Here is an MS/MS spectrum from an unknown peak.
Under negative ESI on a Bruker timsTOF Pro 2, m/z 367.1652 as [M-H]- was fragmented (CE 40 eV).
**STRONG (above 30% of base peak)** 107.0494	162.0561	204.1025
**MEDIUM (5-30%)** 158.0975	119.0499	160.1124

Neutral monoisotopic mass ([M-H]-): 367.1652 + 1.0073 = 368.1725 Da
formula_candidates=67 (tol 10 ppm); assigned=C21H24N2O4; error=-3.1 ppm; rdbe=11
Annotated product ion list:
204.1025 C12H14NO2-, loss of C9H9NO2
162.0561 C9H8NO2-, loss of C12H15NO2
160.1124 C11H14N-, loss of C10H9NO4
158.0975 C11H12N-, loss of C10H11NO4
119.0499 C8H7O-, loss of C13H16N2O3
107.0494 C7H7O-, loss of C14H16N2O3
Verdict: O=C(O)c1ccccc1C1CCN(C(=O)NCCc2cccc(O)c2)CC1 (formula C21H24N2O4).
